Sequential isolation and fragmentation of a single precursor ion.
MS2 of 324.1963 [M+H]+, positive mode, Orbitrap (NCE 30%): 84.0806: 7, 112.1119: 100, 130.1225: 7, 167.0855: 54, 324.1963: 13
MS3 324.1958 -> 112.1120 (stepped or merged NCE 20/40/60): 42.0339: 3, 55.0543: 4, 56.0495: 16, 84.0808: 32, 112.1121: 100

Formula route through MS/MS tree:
C21H26NO2+ -(C14H12O2)-> C7H14N+
FORMULA: C21H25NO2
SMILES: CCN1CCCC(OC(=O)C(c2ccccc2)c2ccccc2)C1
NAME: piperidolate
